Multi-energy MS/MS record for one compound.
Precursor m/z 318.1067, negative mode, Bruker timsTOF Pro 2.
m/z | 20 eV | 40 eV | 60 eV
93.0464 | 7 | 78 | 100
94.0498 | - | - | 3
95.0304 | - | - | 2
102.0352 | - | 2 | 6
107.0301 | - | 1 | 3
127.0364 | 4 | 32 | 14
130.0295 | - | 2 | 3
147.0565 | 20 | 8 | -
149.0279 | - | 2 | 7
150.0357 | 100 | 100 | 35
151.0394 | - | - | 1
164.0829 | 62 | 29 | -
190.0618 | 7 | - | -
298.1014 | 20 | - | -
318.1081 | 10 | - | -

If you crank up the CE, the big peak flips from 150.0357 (C8H5FNO-) to 93.0464 (C5H5N2-).
- What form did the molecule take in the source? [M-H]-
- What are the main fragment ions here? 298.1014 C16H13FN3O2-, 164.0829 C8H10N3O-, 150.0357 C8H5FNO-, 147.0565 C8H7N2O-, 127.0364 C7H5F2-, 93.0464 C5H5N2-
- Determine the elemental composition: C16H15F2N3O2
- What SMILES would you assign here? O=C(Cc1c(F)cccc1F)NCCC(=O)Nc1ccncc1
